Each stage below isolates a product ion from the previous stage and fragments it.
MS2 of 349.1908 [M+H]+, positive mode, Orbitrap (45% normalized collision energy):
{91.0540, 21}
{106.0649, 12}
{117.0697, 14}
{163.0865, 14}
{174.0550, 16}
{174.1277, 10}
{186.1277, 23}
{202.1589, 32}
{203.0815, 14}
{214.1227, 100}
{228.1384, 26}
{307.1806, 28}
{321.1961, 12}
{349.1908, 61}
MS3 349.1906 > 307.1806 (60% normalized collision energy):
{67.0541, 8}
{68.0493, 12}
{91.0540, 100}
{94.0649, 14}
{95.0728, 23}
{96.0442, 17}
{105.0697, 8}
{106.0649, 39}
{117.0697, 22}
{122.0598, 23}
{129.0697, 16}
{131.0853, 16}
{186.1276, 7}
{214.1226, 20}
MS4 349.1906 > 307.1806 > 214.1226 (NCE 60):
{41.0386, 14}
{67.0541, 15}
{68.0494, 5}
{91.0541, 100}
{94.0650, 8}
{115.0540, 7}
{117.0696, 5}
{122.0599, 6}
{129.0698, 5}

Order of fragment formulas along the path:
C22H25N2O2+ -(C2H2O)-> C20H23N2O+ -(C6H7N)-> C14H16NO+
FORMULA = C22H24N2O2
SMILES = O=C1CC(N2CCC(Cc3ccccc3)CC2)C(=O)N1c1ccccc1
NAME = 3-(4-benzylpiperidin-1-yl)-1-phenylpyrrolidine-2,5-dione
